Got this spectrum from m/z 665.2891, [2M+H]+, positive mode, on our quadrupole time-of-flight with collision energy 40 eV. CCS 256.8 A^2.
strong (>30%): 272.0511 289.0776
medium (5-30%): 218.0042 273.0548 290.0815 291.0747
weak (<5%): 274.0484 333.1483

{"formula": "C17H21ClN4O", "fragments": "333.1483 C17H22ClN4O+"}
